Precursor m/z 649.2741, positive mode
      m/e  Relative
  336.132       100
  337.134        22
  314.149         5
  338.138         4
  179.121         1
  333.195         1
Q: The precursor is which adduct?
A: [2M+Na]+
Q: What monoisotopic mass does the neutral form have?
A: 313.1426
Q: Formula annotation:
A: C17H19N3O3
Q: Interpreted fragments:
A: 336.132 C17H19N3NaO3+
Q: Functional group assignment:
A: amide, benzene ring, pyrrolidine, pyrazole
Q: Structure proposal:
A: c1c(CC(=O)N2CCCC2c2ccc3c(c2)OCO3)cnn1C
Q: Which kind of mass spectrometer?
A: Bruker timsTOF Pro 2
Q: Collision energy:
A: stepped 20/40/60 eV
Q: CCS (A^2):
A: 247.3
